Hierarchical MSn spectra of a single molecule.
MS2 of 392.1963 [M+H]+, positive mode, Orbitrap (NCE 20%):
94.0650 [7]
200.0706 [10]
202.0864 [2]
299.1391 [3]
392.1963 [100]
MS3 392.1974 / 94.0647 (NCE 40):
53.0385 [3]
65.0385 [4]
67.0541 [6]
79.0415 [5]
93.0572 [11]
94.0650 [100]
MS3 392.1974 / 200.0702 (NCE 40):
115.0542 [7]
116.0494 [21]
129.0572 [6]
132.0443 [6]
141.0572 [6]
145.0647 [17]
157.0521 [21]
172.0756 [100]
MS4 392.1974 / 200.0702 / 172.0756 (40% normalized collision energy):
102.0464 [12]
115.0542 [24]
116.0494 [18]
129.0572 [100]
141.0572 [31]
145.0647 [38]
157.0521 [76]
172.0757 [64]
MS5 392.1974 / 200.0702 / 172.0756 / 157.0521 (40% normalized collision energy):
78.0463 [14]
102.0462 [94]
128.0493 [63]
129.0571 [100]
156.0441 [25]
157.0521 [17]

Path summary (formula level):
C23H26N3O3+, minus C17H18N2O3 gives C6H8N+
C23H26N3O3+, minus C11H16N2O gives C12H10NO2+, minus CO gives C11H10NO+, minus CH3 gives C10H7NO+
Proposed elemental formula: C23H25N3O3. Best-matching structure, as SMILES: COc1ccc2cc(C(=O)N3CCC(O)(Cc4ccncc4)CC3)c(C)nc2c1.
